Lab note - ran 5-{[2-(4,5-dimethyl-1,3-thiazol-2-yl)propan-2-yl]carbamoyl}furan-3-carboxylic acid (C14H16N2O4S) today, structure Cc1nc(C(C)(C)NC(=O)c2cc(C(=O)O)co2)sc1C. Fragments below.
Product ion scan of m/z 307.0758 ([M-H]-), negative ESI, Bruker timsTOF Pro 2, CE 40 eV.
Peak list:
263.0903 (5)
235.0911 (6) = C12H15N2OS-
235.0863 (5)
235.0816 (6)
220.0659 (58)
178.0286 (7)
177.0668 (19)
177.0617 (8)
175.0881 (7)
165.0225 (8)
149.0715 (100)
145.0514 (9)
134.0588 (33)
112.0218 (32) = C5H6NS-
106.0656 (14) = C7H8N-
81.0213 (27)
CCS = 197.9
